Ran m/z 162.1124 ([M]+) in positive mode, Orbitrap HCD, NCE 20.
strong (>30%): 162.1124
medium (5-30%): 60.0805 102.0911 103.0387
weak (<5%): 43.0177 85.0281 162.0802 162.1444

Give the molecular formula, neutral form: C7H16NO3+
SMILES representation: C[N+](C)(C)CC(O)CC(=O)O
What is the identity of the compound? L-carnitine
Documented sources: Homo sapiens, Caenorhabditis elegans
